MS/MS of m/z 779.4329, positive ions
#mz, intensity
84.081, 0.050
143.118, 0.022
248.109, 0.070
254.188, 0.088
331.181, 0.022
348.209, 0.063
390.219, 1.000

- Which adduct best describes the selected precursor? [2M+H]+
- What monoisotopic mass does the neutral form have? 389.2115
- So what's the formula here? C21H28FN3O3
- Precursor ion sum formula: C42H57F2N6O6+
- Interpreted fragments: 390.219 C21H29FN3O3+, 348.209 C19H27FN3O2+, 84.081 C5H10N+
- Notable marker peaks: 84.081 = tetrahydropyridinium (piperidine type)
- Contained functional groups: amide, benzene ring, piperidine, aryl fluoride
- Resolved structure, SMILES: CC(=O)NC1CCCN(C(=O)C2CCCN(C(=O)Cc3ccc(F)cc3)C2)C1
- Title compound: N-(1-{1-[2-(4-fluorophenyl)acetyl]piperidine-3-carbonyl}piperidin-3-yl)acetamide
- Instrument: Bruker timsTOF Pro 2
- Which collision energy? stepped 20/40/60 eV
- CCS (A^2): 279.5
